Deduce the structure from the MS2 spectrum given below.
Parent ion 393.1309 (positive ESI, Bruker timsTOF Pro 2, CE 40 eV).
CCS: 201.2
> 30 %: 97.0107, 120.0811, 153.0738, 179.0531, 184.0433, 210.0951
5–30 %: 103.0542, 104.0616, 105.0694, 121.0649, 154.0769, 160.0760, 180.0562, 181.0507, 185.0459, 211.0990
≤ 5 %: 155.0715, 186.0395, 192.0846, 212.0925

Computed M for [M+H]+: 393.1309 - 1.0073 = 392.1236
160 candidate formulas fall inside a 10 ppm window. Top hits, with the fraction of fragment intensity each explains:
C19H22ClFN4S -0.4 ppm, 99%
C17H18F2N6OS +1.4 ppm, 100%
C14H19F3N6O2S -1.5 ppm, 98%
C19H24N2O3S2 +2.0 ppm, 100%
Tie-break: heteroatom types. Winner C19H24N2O3S2 (+2.0 ppm, RDBE 9); runner-up C17H18F2N6OS needs more element kinds.
Which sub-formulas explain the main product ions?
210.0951 C11H16NOS+, loss of C8H9NO2S
184.0433 C8H10NO2S+, loss of C11H15NOS
179.0531 C10H11OS+, loss of C9H14N2O2S
153.0738 C9H13S+, loss of C10H12N2O3S
105.0694 C8H9+, loss of C11H16N2O3S2
103.0542 C8H7+, loss of C11H18N2O3S2
97.0107 C5H5S+, loss of C14H20N2O3S
Substructures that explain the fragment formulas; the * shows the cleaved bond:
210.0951 *N(C)C(=O)c1cc2c(s1)CCCCC2
184.0433 *C(C)c1ccc(S(N)(=O)=O)cc1
179.0531 *C(=O)c1cc2c(s1)CCCCC2
153.0738 *c1cc2c(s1)CCCCC2
Spectrum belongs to N-methyl-N-[1-(4-sulfamoylphenyl)ethyl]-4H,5H,6H,7H,8H-cyclohepta[b]thiophene-2-carboxamide (C19H24N2O3S2); structure given as C1CCCCc2cc(C(=O)N(C)C(C)c3ccc(S(N)(=O)=O)cc3)sc21.
